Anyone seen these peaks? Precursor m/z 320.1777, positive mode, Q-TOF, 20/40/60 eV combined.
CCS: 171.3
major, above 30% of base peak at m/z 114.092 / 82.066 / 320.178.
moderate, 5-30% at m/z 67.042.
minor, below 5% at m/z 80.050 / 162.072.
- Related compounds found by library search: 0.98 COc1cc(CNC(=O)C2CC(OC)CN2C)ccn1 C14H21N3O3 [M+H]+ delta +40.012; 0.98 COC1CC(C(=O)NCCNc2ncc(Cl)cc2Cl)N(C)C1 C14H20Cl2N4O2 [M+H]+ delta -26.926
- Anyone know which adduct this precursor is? [M+H]+
- Theoretical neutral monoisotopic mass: 319.1696
- Formula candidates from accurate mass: C17H22FN3O2 (+2.6 ppm), C17H25N3OS (-4.4 ppm), C11H24F3N3O4 (-4.6 ppm); 22 CHNOPSFCl formulas within 10 ppm
- What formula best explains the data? C17H22FN3O2
- Precursor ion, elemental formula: C17H23FN3O2+
- Assign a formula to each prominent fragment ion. 114.092 C6H12NO+, 82.066 C5H8N+, 67.042 C4H5N+
- Annotated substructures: amide; methoxy; tertiary amine; benzene ring; indole; pyrrolidine; aryl fluoride
- Propose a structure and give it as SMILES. COC1CC(C(=O)NCCc2c[nH]c3ccc(F)cc23)N(C)C1
